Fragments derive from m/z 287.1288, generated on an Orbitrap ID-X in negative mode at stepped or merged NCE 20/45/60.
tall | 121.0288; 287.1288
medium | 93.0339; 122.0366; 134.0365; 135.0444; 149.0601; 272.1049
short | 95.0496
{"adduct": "[M-H]-", "neutral_mass": "288.1362", "precursor_ion": "C17H19O4-", "fragments": "272.1049 C16H16O4-, 149.0601 C9H9O2-, 135.0444 C8H7O2-, 134.0365 C8H6O2-, 122.0366 C7H6O2-, 121.0288 C7H5O2-, 93.0339 C6H5O-", "neutral_losses": "CH3 (a methyl radical) to 272.1049", "formula": "C17H20O4", "rdbe": "8", "groups": "phenol, alcohol, methoxy, benzene ring", "smiles": "COc1ccc(CCC(O)c2cccc(O)c2)cc1OC", "name": "(R)-3-(3-(3,4-DIMETHOXYPHENYL)-1-HYDROXYPROPYL)PHENOL"}
